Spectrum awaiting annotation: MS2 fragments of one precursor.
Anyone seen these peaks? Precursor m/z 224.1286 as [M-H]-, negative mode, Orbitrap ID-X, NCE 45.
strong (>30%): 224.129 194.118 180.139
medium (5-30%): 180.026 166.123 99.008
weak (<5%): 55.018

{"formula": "C12H19NO3", "smiles": "C1C(C(=O)O)CC(=O)N1C1CCCCCC1"}
